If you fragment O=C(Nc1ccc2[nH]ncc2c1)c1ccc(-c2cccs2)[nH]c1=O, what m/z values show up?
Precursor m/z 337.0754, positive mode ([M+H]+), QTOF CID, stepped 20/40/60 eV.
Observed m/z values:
# >30%
204.012 [C10H6NO2S+], 337.076 [C17H13N4O2S+]
# 5-30%
120.008 [C6H2NO2+], 121.011, 134.072 [C7H8N3+], 148.022 [C8H6NS+]
# <5%
104.050, 107.061, 133.011, 176.017 [C9H6NOS+], 319.065 [C17H11N4OS+]
Ion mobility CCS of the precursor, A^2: 189.2
